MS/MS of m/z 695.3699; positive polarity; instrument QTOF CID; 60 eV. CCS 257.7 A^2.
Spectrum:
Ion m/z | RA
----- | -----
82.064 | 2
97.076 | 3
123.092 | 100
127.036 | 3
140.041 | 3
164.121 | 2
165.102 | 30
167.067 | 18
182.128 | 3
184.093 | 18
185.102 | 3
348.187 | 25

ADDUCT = [2M+H]+
FRAGMENTS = 184.093 C10H12F2N+, 165.102 C9H13N2O+, 97.076 C5H9N2+
FORMULA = C19H23F2N3O
RDBE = 9
GROUPS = amide, benzene ring, pyrazole, aryl fluoride
SMILES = Cc1n[nH]c(C)c1C(C)CC(=O)NCC1(c2c(F)cccc2F)CC1
